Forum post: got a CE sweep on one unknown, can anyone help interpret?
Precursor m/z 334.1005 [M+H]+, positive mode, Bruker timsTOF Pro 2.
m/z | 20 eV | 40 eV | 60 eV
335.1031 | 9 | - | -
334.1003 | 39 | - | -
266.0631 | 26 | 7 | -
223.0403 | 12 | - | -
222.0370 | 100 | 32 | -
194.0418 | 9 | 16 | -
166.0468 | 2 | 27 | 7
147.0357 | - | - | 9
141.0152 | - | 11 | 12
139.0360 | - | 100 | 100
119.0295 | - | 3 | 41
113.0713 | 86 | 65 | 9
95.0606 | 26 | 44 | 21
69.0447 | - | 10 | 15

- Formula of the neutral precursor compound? C16H13F2N3O3
- 2D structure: O=C(Cc1coc(-c2ccc(F)c(F)c2)n1)OCCn1cccn1
